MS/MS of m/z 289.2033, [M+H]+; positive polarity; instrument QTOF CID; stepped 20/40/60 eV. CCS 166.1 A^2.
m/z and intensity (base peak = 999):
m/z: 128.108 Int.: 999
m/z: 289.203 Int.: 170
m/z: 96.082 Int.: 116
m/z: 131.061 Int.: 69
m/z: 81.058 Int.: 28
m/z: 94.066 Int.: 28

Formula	C16H24N4O
Smiles	COC1CC(CN(C)Cc2ccc3cn[nH]c3c2)N(C)C1
Name	[(1H-indazol-6-yl)methyl]({[(2S,4S)-4-methoxy-1-methylpyrrolidin-2-yl]methyl})methylamine
